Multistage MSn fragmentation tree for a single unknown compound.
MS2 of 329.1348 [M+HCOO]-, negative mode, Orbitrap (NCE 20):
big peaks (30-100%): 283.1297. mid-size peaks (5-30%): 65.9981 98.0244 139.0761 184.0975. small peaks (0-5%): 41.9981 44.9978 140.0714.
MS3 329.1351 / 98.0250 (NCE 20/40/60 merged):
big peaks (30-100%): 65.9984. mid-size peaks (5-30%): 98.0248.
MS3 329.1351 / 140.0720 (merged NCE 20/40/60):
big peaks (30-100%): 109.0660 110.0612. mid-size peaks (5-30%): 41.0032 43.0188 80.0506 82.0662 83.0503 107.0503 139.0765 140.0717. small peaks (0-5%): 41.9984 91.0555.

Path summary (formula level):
C14H21N2O7-, minus C10H17NO5 gives C4H4NO2-
C14H21N2O7-, minus C7H11NO5 gives C7H10NO2-
{"formula": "C13H20N2O5", "smiles": "COc1cc(C(=O)NC(CCO)C2CCOCC2)on1", "name": "N-[3-hydroxy-1-(oxan-4-yl)propyl]-3-methoxy-1,2-oxazole-5-carboxamide"}
